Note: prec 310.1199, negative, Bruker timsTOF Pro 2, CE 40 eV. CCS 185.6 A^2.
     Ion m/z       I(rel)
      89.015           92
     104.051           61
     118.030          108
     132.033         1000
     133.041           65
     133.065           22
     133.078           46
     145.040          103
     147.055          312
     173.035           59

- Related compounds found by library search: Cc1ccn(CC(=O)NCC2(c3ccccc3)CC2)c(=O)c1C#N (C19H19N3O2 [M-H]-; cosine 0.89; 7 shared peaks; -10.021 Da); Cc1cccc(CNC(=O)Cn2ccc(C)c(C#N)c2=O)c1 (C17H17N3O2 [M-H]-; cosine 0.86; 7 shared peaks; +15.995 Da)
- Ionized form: [M-H]-
- What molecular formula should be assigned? C17H17N3O3
- Anyone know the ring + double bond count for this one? 11
- Compound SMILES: c1cc(C)c(C#N)c(=O)n1CC(=O)NCc1cccc(OC)c1
